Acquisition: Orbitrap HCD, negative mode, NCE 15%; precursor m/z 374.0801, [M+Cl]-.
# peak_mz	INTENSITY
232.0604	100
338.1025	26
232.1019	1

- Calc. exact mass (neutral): 339.1107
- Possible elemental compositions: C19H17NO5 (+0.1 ppm), C8H21F3N5O2PS (+0.4 ppm), C17H19F2NO2S (+0.7 ppm), C12H19F6NOS (+4.6 ppm), C12H15ClFN9 (-4.7 ppm); 35 CHNOPSFCl formulas within 5 ppm
- Composition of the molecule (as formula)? C19H17NO5
- Exercise: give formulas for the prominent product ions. 338.1025 C19H16NO5-; 232.0604 C12H10NO4-
- Characteristic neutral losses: ClH (hydrogen chloride) to 338.1025
- What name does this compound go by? methyl 4-[(5-oxo-2-phenyloxolane-3-carbonyl)amino]benzoate
- Structure, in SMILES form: COC(=O)c1ccc(NC(=O)C2CC(=O)OC2c2ccccc2)cc1
